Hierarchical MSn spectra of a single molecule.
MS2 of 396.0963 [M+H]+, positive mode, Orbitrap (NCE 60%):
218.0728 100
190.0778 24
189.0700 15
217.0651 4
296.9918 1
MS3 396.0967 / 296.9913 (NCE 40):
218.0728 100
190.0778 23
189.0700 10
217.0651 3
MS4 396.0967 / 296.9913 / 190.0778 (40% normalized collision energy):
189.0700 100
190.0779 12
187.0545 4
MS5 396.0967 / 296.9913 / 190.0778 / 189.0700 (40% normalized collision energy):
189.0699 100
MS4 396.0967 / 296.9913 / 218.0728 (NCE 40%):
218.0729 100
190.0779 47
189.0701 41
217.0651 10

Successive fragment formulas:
C22H23BrNO+, minus C6H13N gives C16H10BrO+, minus CBrO gives C15H10+, minus H gives C15H9+
C22H23BrNO+, minus C6H13N gives C16H10BrO+, minus Br gives C16H10O+
{"formula": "C22H22BrNO", "smiles": "c1ccccc1C=C1C(=O)c2ccc(Br)cc2C1NC1CCCCC1"}
